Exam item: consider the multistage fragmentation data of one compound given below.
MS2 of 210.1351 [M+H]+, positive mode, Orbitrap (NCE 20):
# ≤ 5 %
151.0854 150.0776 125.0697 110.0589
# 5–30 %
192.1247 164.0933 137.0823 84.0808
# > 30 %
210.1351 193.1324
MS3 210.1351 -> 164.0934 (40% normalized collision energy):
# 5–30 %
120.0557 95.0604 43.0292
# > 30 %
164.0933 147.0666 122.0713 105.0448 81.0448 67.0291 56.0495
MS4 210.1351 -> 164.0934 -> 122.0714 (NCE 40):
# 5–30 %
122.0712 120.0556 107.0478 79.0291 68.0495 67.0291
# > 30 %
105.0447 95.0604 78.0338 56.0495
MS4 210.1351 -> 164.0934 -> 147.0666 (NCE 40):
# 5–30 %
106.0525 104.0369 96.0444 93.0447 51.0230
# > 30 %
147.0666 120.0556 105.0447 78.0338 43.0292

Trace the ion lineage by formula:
C9H16N5O+ -(C2H6O)-> C7H10N5+ -(CH2N2)-> C6H8N3+
C9H16N5O+ -(C2H6O)-> C7H10N5+ -(H3N)-> C7H7N4+
1. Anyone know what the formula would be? C9H15N5O
2. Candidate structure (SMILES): N=c1nc(N2CCCCC2)cc(N)n1O
3. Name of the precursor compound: minoxidil
